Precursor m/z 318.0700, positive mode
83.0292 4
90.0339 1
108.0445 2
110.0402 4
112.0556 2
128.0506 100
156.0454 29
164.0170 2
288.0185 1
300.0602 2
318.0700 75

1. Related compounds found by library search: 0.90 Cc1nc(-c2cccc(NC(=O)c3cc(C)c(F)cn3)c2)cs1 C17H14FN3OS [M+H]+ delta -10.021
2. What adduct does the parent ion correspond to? [M+H]+
3. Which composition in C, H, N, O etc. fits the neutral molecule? C15H12FN3O2S
4. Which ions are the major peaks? 110.0402 C6H5FN+
5. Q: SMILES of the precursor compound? COc1ccc2sc(NC(=O)c3cc(C)c(F)cn3)nc2c1
6. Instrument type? Orbitrap ID-X
7. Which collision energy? NCE 20/45/60 merged
